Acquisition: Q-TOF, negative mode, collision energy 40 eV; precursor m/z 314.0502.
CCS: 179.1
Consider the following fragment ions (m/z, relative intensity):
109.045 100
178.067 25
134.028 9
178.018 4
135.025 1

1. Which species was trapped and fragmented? [M-H]-
2. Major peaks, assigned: 178.067 C10H9FNO-; 134.028 C4H8NO2S-; 109.045 C7H6F-
3. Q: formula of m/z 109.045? C7H6F-
4. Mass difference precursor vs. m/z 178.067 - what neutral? C3H4O4S
5. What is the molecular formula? C13H14FNO5S
6. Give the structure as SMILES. O=C(O)C1CS(=O)(=O)CCN1C(=O)Cc1ccc(F)cc1
